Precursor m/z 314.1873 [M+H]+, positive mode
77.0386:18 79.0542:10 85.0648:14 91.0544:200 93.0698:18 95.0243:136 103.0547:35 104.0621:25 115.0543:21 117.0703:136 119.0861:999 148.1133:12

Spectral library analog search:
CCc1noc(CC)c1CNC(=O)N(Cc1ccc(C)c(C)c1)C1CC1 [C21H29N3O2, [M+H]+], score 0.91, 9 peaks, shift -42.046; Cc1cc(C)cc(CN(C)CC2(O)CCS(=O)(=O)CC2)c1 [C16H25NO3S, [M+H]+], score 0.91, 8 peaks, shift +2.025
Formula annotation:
C18H23N3O2
Loss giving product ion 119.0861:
C9H13N3O2
Any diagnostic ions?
91.0544 = benzyl/tropylium
Annotated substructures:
amide; benzene ring; pyrazole
Inferred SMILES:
Cc1ccc(CCN(CC2CCCO2)C(=O)c2cc[nH]n2)cc1
Which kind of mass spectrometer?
Bruker timsTOF Pro 2
CE:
40 eV
Collision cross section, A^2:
171.7
